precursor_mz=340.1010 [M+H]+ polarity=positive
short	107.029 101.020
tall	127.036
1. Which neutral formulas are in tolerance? C17H11F2N5O (+1.6 ppm), C8H20ClF2N5O3S (-1.8 ppm), C18H20Cl2FN (-5.8 ppm); 74 CHNOPSFCl formulas within 10 ppm
2. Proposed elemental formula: C17H11F2N5O
3. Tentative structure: O=c1c2cnn(-c3ccccc3)c2nnn1Cc1ccc(F)cc1F
4. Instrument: Bruker timsTOF Pro 2
5. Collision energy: 40 eV
6. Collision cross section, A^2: 174.1
